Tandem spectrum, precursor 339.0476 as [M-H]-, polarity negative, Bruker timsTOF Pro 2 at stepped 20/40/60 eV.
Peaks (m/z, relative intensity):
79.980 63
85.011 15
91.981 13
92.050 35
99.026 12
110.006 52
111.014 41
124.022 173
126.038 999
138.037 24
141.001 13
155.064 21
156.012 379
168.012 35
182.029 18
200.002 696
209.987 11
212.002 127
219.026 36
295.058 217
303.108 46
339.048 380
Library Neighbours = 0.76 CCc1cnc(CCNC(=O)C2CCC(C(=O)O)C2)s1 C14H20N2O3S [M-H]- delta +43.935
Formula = C14H16N2O4S2
Fragments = 295.058 C13H15N2O2S2-; 200.002 C7H6NO4S-; 156.012 C6H6NO2S-; 126.038 C6H8NS-; 124.022 C6H6NS-
Groups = carboxylic acid; sulfonamide; benzene ring; thiazole
Name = 3-{[2-(5-ethyl-1,3-thiazol-2-yl)ethyl]sulfamoyl}benzoic acid
Smiles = CCc1cnc(CCNS(=O)(=O)c2cccc(C(=O)O)c2)s1
